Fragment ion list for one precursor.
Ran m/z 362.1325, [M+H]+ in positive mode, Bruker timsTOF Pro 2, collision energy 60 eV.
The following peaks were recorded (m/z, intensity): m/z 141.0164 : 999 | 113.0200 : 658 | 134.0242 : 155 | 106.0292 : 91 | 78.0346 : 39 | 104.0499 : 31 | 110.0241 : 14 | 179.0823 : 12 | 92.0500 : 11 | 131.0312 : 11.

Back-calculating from [M+H]+, 362.1325 - 1.0073 yields a neutral mass of 361.1252 Da.
Candidates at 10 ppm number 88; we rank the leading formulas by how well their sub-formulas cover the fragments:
C15H18F3N3O4 +0.8 ppm, 100%
C13H15N9O4 +1.4 ppm, 100%
C10H16FN9O5 -1.7 ppm, 100%
C13H23N5O3S2 +2.7 ppm, 100%
C18H17F2N3O3 +3.9 ppm, 100%
Spectrum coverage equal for C18H17F2N3O3 and C13H15N9O4. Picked C18H17F2N3O3, +3.9 ppm, RDBE 11.
Interpretation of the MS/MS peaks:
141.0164 C7H3F2O+, loss of C11H15N3O2
134.0242 C7H4NO2+, loss of C11H14F2N2O
113.0200 C6H3F2+, loss of C12H15N3O3
106.0292 C6H4NO+, loss of C12H14F2N2O2
104.0499 C7H6N+, loss of C11H12F2N2O3
Which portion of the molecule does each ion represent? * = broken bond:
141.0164 *C(=O)c1cc(F)ccc1F
113.0200 *c1cc(F)ccc1F
106.0292 *C(=O)N1CC2CC1C2*
The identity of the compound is c1(C(=O)N(C)C)ncoc1C1C2CC1N(C(=O)c1cc(F)ccc1F)C2, formula C18H17F2N3O3.
